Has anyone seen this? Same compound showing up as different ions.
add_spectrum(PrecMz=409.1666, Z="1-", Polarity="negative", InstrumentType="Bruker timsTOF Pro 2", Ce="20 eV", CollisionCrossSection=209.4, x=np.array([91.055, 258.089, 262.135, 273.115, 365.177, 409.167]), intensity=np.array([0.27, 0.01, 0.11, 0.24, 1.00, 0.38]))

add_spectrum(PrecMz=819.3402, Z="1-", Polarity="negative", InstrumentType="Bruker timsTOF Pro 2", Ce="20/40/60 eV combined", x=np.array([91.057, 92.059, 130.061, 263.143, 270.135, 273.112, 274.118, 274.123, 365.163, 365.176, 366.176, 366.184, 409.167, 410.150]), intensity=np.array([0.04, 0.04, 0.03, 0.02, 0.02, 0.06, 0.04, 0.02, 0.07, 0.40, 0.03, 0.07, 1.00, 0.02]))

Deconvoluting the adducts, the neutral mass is 410.1739 from 409.1666 as [M-H]-; 410.1737 from 819.3402 as [2M-H]-.
formula: C25H22N4O2
fragments: from the [M-H]- precursor, 365.177 C24H21N4-; 273.115 C17H13N4-; 262.135 C17H16N3-; 91.055 C7H7-
smiles: Cn1cnc(C=C2CN(Cc3ccccc3)Cc3c2nc2ccccc2c3C(=O)O)c1
